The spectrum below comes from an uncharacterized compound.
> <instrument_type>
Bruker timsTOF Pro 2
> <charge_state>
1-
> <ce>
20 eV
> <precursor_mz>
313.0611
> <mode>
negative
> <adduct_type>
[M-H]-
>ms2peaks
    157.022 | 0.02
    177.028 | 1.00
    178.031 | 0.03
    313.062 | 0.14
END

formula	C14H10F4N2O2
groups	amide; benzene ring; pyridine; trifluoromethyl; aryl fluoride
smiles	O=C(Cc1ccc(F)cc1)Nc1cc(C(F)(F)F)c[nH]c1=O
